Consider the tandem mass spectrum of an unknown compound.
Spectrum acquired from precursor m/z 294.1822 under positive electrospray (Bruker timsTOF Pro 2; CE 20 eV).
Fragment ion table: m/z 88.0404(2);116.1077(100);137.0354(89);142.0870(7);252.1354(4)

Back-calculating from [M+H]+, 294.1822 - 1.0073 yields a neutral mass of 293.1749 Da.
Searched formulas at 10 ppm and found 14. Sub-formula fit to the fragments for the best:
C12H24FN3O4 -0.5 ppm, 53%
C13H28NO4P -2.3 ppm, 53%
C15H23N3O3 +3.3 ppm, 99%
C9H24N7O2P +6.9 ppm, 53%
C12H27N3O3S -8.1 ppm, 53%
The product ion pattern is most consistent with C15H23N3O3 (mass error +3.3 ppm, RDBE 6).
Going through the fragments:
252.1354 C12H18N3O3+, loss of propene (C3H6)
142.0870 C7H12NO2+, loss of C8H12N2O
137.0354 C6H5N2O2+, loss of C9H19NO
116.1077 C6H14NO+, loss of C9H10N2O2
Interpreted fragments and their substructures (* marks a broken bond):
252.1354 *Oc1ncccc1NC(=O)N1CCOCC1CC
142.0870 *C(=O)N1CCOCC1CC
137.0354 *Oc1ncccc1NC(*)=O
116.1077 *N1CCOCC1CC
What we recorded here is 3-ethyl-N-[2-(propan-2-yloxy)pyridin-3-yl]morpholine-4-carboxamide, with formula C15H23N3O3 and SMILES CCC1COCCN1C(=O)Nc1cccnc1OC(C)C.
